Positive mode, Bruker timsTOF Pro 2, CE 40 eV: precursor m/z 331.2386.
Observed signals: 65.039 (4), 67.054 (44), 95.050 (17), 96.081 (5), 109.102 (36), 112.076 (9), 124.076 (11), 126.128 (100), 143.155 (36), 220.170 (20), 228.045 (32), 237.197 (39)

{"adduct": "[M+H]+", "formula": "C20H30N2O2", "smiles": "O=C(NCC1CCC(CNC(=O)C2CC=CC2)CC1)C1CC=CC1"}
